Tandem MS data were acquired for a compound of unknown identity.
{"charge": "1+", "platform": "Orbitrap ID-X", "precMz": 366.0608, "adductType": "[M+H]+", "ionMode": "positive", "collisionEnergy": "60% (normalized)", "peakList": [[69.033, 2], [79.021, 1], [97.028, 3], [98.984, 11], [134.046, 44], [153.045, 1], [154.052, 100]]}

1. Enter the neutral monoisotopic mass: 365.0537
2. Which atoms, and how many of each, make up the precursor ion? C10H14FN5O7P+
3. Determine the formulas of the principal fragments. 154.052 C5H5FN5+, 134.046 C5H4N5+, 98.984 H4O4P+, 97.028 C5H5O2+
4. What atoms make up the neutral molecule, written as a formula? C10H13FN5O7P
5. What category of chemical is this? Purine nucleotides / Purine ribonucleotides
6. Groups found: alcohol; phosphate; imidazole; pyrimidine; aryl fluoride
7. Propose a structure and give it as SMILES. Nc1nc(F)nc2c1ncn2C1OC(COP(=O)(O)O)C(O)C1O
8. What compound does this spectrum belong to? fludarabine phosphate
